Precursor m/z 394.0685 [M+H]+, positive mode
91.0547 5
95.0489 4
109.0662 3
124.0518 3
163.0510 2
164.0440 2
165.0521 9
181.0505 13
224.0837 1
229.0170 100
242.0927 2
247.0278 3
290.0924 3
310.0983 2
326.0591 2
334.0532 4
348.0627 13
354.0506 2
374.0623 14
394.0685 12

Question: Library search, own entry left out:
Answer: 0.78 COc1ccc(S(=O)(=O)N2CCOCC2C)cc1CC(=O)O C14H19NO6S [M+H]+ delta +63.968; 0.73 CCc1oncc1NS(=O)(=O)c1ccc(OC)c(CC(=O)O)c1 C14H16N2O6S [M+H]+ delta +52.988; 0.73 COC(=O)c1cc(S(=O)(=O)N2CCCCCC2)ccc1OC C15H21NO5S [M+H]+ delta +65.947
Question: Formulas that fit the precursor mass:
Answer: C14H14F3N3O5S (+1.5 ppm), C11H13ClFN7O6 (+3.1 ppm), C14H18Cl2FN5OS (+4.9 ppm), C11H18F3N3O5S2 (-7.1 ppm); 188 CHNOPSFCl formulas within 10 ppm
Question: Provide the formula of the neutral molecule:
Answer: C14H14F3N3O5S
Question: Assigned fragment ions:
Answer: 374.0623 C14H14F2N3O5S+, 348.0627 C13H13F3N3O3S+, 229.0170 C9H9O5S+, 91.0547 C7H7+
Question: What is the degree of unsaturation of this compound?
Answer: 8
Question: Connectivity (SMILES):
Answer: COc1ccc(CC(=O)O)cc1S(=O)(=O)Nc1cn(C)nc1C(F)(F)F
Question: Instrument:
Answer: Bruker timsTOF Pro 2
Question: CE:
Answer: 20 eV
Question: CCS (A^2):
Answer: 197.3
